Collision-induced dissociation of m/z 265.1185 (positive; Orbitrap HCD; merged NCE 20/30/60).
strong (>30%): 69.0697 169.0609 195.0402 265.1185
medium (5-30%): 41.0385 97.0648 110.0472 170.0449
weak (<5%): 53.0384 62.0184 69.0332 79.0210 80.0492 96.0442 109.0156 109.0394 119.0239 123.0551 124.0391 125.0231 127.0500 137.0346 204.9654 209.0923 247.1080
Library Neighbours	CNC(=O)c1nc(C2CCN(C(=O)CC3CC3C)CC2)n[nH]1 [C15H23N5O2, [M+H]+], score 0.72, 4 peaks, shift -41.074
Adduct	[M+H]+
Candidate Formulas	C13H16N2O4 (+0.8 ppm), C13H22ClFS (-1.0 ppm), C11H18F2N2OS (+1.6 ppm), C10H17FN2O5 (-3.5 ppm), C14H12N6 (-4.2 ppm); 7 CHNOPSFCl formulas within 5 ppm
Formula	C13H16N2O4
Groups	ester; amide; methoxy; pyridine
Smiles	COC(=O)c1cnc(NC(=O)C(C)C2CC2)c(O)c1
